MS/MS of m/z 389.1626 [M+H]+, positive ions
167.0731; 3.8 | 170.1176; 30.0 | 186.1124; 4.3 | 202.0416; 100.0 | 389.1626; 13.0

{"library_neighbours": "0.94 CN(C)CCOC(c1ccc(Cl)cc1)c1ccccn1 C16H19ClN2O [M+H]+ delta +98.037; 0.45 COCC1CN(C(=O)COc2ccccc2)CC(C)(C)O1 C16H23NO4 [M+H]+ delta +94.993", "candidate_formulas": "C21H25ClN2O3 (-0.1 ppm), C13H27Cl2FN6O2 (-0.9 ppm), C16H22F2N4O5 (-1.3 ppm), C13H29ClN4O5S (+1.6 ppm), C15H29FO8S (-3.6 ppm); 53 CHNOPSFCl formulas within 5 ppm", "formula": "C21H25ClN2O3", "fragments": "202.0416 C12H9ClN+; 186.1124 C9H16NO3+; 170.1176 C9H16NO2+; 167.0731 C12H9N+", "rdbe": "10", "class": "Benzene and substituted derivatives / Benzylethers", "smiles": "O=C(O)CCCN1CCC(OC(c2ccc(Cl)cc2)c2ccccn2)CC1", "name": "Bepotastine", "instrument": "Orbitrap ID-X", "collision_energy": "20% (normalized)"}
